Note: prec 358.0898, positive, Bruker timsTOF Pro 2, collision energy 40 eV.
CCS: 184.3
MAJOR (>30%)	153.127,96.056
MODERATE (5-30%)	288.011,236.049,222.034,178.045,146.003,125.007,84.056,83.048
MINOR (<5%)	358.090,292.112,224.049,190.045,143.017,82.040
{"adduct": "[M+H]+", "formula": "C14H19N3O4S2", "smiles": "N(c1ccn(CCC(C)C)n1)S(=O)(=O)c1cc(C)c(C(=O)O)s1"}
